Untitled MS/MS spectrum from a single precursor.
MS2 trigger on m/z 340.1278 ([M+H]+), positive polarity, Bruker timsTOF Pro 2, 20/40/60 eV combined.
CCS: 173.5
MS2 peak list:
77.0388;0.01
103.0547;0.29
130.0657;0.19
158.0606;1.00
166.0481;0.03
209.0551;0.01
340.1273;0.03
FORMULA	C16H16F3N3O2
SMILES	Cc1ccc2cc(C(=O)N3CC(C(N)=O)C(C(F)(F)F)C3)[nH]c2c1
